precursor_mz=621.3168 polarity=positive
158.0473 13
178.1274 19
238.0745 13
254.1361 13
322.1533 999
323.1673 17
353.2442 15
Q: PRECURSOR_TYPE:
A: [2M+Na]+
Q: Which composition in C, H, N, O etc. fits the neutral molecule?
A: C17H21N3O2
Q: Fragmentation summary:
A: 322.1533 C17H21N3NaO2+
Q: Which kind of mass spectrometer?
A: Bruker timsTOF Pro 2
Q: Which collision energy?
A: stepped 20/40/60 eV
